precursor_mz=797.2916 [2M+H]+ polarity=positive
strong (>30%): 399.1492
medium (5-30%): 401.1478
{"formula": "C20H22N4O3S", "instrument": "Bruker timsTOF Pro 2", "collision_energy": "20 eV", "ccs": "275.2"}
